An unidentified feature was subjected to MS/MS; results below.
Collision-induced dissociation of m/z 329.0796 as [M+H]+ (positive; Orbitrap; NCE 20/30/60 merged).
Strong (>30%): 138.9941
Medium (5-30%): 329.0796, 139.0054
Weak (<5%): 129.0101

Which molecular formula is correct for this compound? C16H13ClN4O2
Connectivity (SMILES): COc1ccc(-c2nc(N)n(C(=O)c3ccccc3Cl)n2)cc1
